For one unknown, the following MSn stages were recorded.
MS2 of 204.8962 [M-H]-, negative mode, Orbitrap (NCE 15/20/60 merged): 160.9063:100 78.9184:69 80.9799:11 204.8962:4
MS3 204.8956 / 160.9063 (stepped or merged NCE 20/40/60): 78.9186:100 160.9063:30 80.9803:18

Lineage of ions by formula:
C5H2BrO2S-, minus CO2 gives C4H2BrS-
FORMULA	C5H3BrO2S
SMILES	O=C(O)c1ccc(Br)s1
